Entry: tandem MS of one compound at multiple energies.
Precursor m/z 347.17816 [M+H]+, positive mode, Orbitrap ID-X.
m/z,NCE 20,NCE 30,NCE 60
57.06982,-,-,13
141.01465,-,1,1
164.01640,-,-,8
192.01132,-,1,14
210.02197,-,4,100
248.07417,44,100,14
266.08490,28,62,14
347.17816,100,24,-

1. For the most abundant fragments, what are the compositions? 248.07417 C13H14NO2S+; 192.01132 C9H6NO2S+; 57.06982 C4H9+
2. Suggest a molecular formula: C19H26N2O2S
3. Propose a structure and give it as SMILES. Cc1sc2ccn(CC(C)C)c(=O)c2c1C(=O)N1CCCCCC1
4. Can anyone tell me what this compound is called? 3-(AZEPANE-1-CARBONYL)-2-METHYL-5-(2-METHYLPROPYL)-4H,5H-THIENO[3,2-C]PYRIDIN-4-ONE
